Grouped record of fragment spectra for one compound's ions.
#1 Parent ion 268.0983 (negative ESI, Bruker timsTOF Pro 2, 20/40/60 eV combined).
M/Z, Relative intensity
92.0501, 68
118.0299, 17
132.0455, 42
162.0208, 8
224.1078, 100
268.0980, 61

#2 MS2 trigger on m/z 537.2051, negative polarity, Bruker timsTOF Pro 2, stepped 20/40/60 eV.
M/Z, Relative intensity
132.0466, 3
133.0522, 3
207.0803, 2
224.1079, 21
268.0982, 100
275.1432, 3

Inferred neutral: 269.1056 from 268.0983 as [M-H]-, 269.1062 from 537.2051 as [2M-H]-
- What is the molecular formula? C16H15NO3
- MS2 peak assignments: from the [2M-H]- precursor, 268.0982 C16H14NO3-; 224.1079 C15H14NO-
- Give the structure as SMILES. Cc1ccc(CC(=O)Nc2ccc(C(=O)O)cc2)cc1
